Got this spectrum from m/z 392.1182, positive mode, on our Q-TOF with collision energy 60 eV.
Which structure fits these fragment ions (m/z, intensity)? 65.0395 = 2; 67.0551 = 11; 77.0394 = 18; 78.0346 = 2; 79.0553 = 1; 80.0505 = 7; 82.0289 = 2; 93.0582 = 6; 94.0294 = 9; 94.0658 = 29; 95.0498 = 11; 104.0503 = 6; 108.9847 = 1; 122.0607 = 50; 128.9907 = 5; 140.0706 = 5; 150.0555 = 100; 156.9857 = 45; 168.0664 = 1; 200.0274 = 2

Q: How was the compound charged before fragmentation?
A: [M+H]+
Q: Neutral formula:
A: C19H19ClFN3O3
Q: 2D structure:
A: CCc1c[nH]c(=O)c(C(=O)N2CCN(C(=O)c3c(F)cccc3Cl)CC2)c1
